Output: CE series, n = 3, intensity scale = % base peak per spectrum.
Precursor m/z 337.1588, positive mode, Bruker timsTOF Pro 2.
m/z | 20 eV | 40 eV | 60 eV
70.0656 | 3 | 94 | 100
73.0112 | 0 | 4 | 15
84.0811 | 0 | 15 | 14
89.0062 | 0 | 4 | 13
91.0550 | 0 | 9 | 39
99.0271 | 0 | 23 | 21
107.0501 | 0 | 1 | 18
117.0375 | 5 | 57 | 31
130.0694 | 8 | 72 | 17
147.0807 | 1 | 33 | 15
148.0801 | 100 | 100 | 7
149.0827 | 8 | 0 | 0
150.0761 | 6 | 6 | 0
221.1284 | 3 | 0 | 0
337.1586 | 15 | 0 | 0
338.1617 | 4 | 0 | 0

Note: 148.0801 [C6H14NOS+] is the top peak at low CE, replaced by 70.0656 [C4H8N+] once the energy is high.
ADDUCT: [M+H]+
FRAGMENTS: 148.0801 C6H14NOS+, 147.0807 C10H11O+, 130.0694 C6H12NS+, 117.0375 C5H9OS+, 107.0501 C7H7O+, 99.0271 C5H7S+, 91.0550 C7H7+, 89.0062 C3H5OS+
FORMULA: C17H24N2O3S
SMILES: CN(C(=O)NCC1CCOc2ccccc21)C1CCS(=O)CC1
NAME: 1-[(3,4-dihydro-2H-1-benzopyran-4-yl)methyl]-3-methyl-3-(1-oxo-1lambda4-thian-4-yl)urea
